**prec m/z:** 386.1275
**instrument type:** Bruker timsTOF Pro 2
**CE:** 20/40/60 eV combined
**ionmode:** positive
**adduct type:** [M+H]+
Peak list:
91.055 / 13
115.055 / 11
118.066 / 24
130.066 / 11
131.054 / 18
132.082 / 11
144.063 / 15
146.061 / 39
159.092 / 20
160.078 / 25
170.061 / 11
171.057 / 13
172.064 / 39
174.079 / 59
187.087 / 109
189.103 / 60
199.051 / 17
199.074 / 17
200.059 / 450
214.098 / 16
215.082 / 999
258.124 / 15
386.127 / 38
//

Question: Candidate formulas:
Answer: C20H20ClN3O3 (+2.3 ppm), C13H22F3N5OS2 (-4.1 ppm), C12H25Cl2N7OS (-4.2 ppm), C11H23ClF3N3O6 (-6.6 ppm), C21H23NO2S2 (+8.3 ppm); 121 CHNOPSFCl formulas within 10 ppm
Question: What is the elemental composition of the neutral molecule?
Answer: C20H20ClN3O3
Question: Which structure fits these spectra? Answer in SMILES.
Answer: COc1ccccc1-c1nn(C)cc1C(=O)NCCOc1ccc(Cl)cc1
Question: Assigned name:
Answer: N-[2-(4-chlorophenoxy)ethyl]-3-(2-methoxyphenyl)-1-methyl-1H-pyrazole-4-carboxamide
